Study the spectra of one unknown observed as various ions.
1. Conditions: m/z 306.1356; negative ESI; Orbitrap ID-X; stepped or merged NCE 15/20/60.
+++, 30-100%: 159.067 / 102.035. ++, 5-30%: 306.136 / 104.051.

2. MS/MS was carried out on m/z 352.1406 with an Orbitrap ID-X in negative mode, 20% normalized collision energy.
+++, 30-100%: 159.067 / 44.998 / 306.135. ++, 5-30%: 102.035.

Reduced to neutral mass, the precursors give 307.1429 from 306.1356 as [M-H]-; 307.1424 from 352.1406 as [M+HCOO]-.
FORMULA	C17H17N5O
FRAGMENTS	from the [M+HCOO]- precursor, 306.135 C17H16N5O-, 159.067 C8H7N4-, 102.035 C7H4N-
SMILES	CC(NC(=O)Cn1nnc(-c2ccccc2)n1)c1ccccc1
